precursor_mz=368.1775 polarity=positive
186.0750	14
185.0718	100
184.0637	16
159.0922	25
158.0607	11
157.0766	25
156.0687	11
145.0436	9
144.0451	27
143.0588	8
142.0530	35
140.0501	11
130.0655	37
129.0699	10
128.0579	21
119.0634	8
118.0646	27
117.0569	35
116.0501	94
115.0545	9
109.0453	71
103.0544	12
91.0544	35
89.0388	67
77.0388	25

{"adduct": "[M+H]+", "formula": "C21H22FN3O2", "smiles": "Cc1cc(C(=O)NCC(CO)Cc2ccccc2F)nn1-c1ccccc1", "name": "N-{2-[(2-fluorophenyl)methyl]-3-hydroxypropyl}-5-methyl-1-phenyl-1H-pyrazole-3-carboxamide", "instrument": "Bruker timsTOF Pro 2", "collision_energy": "60 eV", "ccs": "191.1"}
